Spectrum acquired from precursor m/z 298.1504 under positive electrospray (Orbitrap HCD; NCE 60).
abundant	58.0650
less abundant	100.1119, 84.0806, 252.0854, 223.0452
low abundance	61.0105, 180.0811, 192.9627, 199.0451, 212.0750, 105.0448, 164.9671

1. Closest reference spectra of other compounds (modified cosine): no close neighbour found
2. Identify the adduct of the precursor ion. [M]+
3. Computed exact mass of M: 298.1504
4. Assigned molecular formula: C18H22N2S
5. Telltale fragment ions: 58.0650 = dimethyliminium
6. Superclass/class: Phenothiazines
7. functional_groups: tertiary amine, aniline nitrogen, benzene ring
8. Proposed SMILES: CC(CN(C)C)CN1c2ccccc2Sc2ccccc21
9. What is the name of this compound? trimeprazine
